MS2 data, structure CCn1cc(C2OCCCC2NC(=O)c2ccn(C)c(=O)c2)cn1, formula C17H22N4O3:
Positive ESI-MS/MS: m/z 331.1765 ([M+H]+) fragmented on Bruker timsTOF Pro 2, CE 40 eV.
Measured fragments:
(217.098, 58) <C12H13N2O2+>
(189.066, 40) <C10H9N2O2+>
(179.119, 999) <C10H15N2O+>
(153.067, 146) <C7H9N2O2+>
(151.087, 402) <C8H11N2O+>
(150.079, 37) <C8H10N2O+>
(137.072, 42) <C7H9N2O+>
(136.040, 303) <C7H6NO2+>
(135.092, 46) <C8H11N2+>
(123.092, 204) <C7H11N2+>
(123.056, 49) <C6H7N2O+>
(109.077, 709) <C6H9N2+>
(108.045, 161) <C6H6NO+>
(97.076, 66) <C5H9N2+>
(81.046, 97) <C4H5N2+>
(80.050, 111) <C5H6N+>
CCS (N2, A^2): 177.8
